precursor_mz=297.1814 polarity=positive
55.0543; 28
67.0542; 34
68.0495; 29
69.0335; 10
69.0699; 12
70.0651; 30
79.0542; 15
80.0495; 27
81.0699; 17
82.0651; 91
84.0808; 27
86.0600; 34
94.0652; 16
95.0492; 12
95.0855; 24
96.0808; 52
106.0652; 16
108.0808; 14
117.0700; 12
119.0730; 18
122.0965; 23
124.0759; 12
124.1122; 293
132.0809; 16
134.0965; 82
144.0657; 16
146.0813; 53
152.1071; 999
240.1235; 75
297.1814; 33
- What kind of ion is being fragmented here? [M+H]+
- MONOISOTOPIC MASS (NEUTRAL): 296.1736
- Candidate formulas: C15H24N2O4 (+1.7 ppm), C13H26F2N2OS (+2.5 ppm), C16H20N6 (-2.8 ppm), C13H29O5P (-3.8 ppm); 10 CHNOPSFCl formulas within 5 ppm
- What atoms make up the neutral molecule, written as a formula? C15H24N2O4
- Determine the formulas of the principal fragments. 152.1071 C9H14NO+, 124.1122 C8H14N+, 82.0651 C5H8N+
- Does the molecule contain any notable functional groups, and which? ester; amide; alcohol; methoxy; tertiary amine; piperidine; pyrrolidine
- Structure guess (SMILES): COC(=O)C1CC(O)CN1C(=O)C1CCN(C2CC2)CC1
- MS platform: Orbitrap ID-X
- Collision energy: NCE 45%
